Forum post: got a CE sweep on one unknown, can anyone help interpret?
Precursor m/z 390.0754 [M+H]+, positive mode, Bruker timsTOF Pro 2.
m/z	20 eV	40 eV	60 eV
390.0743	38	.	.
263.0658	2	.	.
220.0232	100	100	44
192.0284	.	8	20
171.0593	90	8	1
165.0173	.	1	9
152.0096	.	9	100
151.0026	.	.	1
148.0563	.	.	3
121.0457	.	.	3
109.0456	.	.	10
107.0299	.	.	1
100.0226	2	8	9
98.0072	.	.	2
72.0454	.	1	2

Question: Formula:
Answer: C18H16FN3O2S2
Question: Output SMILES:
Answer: O=C(Cc1nc(-c2ccc(F)cc2)cs1)N1CCOC(c2nccs2)C1
